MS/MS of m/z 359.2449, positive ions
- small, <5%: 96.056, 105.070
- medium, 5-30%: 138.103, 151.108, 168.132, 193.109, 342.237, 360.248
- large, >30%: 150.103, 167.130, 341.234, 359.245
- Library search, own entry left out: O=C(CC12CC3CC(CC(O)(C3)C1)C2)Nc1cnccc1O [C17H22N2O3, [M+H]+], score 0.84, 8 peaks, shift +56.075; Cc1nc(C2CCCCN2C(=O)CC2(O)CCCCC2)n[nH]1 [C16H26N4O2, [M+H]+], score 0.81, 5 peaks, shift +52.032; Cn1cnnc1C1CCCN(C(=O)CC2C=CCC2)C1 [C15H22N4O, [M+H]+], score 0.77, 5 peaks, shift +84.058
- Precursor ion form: [M+H]+
- Possible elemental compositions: C11H32FN8O2P (+1.8 ppm), C20H30N4O2 (+2.1 ppm), C19H34O6 (+5.8 ppm); 24 CHNOPSFCl formulas within 10 ppm
- Composition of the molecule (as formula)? C20H30N4O2
- Which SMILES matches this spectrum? C1C2CC3CC1(O)CC(CC(=O)NCc1nnc4n1CCCCC4)(C2)C3
- Instrument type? Bruker timsTOF Pro 2
- CE: 20/40/60 eV combined
- Collision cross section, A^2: 181.4
